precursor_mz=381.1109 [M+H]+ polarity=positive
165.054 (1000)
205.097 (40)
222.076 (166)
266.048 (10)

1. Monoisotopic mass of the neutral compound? 380.1042
2. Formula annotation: C17H20N2O6S
3. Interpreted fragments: 222.076 C11H12NO4+; 205.097 C11H13N2O2+; 165.054 C9H9O3+
4. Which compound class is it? Organic acids and derivatives > Carboxylic acids and derivatives > Amino acids, peptides, and analogues
5. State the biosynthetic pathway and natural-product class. Amino acids and Peptides / β-lactams / Penicillins
6. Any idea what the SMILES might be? O(C)c1cccc(OC)c1C(=O)NC1C(=O)N2C1SC(C)(C)C2C(=O)O
7. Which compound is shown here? methicillin
8. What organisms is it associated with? Tanacetum argenteum
9. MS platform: Orbitrap ID-X
10. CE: NCE 30%
